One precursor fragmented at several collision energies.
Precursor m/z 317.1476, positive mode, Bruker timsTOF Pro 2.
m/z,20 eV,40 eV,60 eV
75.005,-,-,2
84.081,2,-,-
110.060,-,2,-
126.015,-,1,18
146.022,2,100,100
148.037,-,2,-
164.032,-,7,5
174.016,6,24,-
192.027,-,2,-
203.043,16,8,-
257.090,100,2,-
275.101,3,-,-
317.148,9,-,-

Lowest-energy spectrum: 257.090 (C12H12F3N2O+) on top. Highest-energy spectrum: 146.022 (C6H3F3N+) on top.
Precursor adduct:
[M+H]+
Which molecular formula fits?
C15H19F3N2O2
Connectivity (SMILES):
CC(C)OC1CCN(C(=O)c2ccc(C(F)(F)F)cn2)CC1
